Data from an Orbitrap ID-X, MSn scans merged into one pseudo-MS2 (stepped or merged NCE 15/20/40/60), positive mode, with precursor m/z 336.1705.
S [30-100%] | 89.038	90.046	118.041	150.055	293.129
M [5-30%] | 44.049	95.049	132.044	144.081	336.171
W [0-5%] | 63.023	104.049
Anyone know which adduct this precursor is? [M+H]+. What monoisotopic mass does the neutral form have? 335.1634. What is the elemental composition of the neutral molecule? C20H21N3O2. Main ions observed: 293.129 C18H17N2O2+, 150.055 C8H8NO2+, 144.081 C10H10N+, 132.044 C8H6NO+, 118.041 C8H6O+, 90.046 C7H6+, 89.038 C7H5+, 44.049 C2H6N+. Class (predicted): N-alkylindoles. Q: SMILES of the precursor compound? CN1CCc2c(c3ccccc3n2Cc2ccc(C(=O)NO)cc2)C1. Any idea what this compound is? Tubastatin A.
